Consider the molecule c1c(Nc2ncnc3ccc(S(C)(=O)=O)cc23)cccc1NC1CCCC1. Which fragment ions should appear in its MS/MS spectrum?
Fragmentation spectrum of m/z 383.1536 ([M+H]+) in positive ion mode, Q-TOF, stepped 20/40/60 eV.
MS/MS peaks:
# mz  Relative
208.0867  0.03
209.0937  0.03
219.0794  0.05
220.0862  0.06
235.0982  0.33
236.1050  0.29
263.1290  0.17
303.1601  0.07
315.0909  0.30
317.0898  0.02
383.1540  1.00
Collision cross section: 192.2
